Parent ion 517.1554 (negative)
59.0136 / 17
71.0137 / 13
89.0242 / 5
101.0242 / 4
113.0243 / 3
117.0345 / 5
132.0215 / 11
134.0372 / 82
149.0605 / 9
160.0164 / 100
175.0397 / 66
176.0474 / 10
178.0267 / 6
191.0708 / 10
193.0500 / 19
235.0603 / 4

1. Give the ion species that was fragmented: [M-H]-
2. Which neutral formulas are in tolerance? C23H31FO10S (+0.9 ppm), C22H30O14 (-1.7 ppm), C17H34Cl2F2N2O9 (+3.3 ppm); 246 CHNOPSFCl formulas within 5 ppm
3. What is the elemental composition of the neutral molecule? C22H30O14
4. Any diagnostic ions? 59.0136 = acetate or sugar cross-ring ion
5. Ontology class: Cinnamic acids and derivatives / Hydroxycinnamic acids and derivatives
6. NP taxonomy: Shikimates and Phenylpropanoids > Phenylpropanoids (C6-C3)
7. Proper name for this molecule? Arillatose B
8. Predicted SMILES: COc1cc(C=CC(=O)OCC2OC(OC3(CO)OC(CO)C(O)C3O)C(O)C(O)C2O)ccc1O
9. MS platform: Orbitrap ID-X
10. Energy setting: 60% (normalized)
